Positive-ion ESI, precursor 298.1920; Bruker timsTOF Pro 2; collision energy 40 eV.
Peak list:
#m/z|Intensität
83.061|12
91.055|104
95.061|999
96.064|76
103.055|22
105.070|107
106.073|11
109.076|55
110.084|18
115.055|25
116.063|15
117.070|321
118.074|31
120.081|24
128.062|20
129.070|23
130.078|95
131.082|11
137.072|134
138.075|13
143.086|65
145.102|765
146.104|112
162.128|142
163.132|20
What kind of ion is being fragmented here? [M+H]+. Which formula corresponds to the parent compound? C18H23N3O. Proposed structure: Cn1cc(CCC(=O)N2CCc3ccccc3C2(C)C)cn1. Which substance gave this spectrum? 1-(1,1-dimethyl-1,2,3,4-tetrahydroisoquinolin-2-yl)-3-(1-methyl-1H-pyrazol-4-yl)propan-1-one.
